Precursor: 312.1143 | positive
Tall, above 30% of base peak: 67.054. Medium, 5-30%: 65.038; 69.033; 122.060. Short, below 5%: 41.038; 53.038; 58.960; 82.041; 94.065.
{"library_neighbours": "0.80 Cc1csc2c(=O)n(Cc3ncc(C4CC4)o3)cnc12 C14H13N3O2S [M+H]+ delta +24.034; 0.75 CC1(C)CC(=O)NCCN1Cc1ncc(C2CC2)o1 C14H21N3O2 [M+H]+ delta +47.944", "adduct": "[M+H]+", "candidate_formulas": "C17H14FN3O2 (+0.1 ppm), C10H19F5NO2P (-1.1 ppm), C11H20Cl2FN5 (-3.1 ppm), C14H15F2N3O3 (-3.6 ppm), C6H17ClF3N7O2 (-4.5 ppm); 21 CHNOPSFCl formulas within 5 ppm", "formula": "C17H14FN3O2", "fragments": "122.060 C7H8NO+, 41.038 C3H5+", "smiles": "n1c(-c2ccccc2F)ccc(=O)n1Cc1ncc(C2CC2)o1", "name": "2-[(5-cyclopropyl-1,3-oxazol-2-yl)methyl]-6-(2-fluorophenyl)-2,3-dihydropyridazin-3-one", "instrument": "Orbitrap ID-X", "collision_energy": "60% (normalized)"}
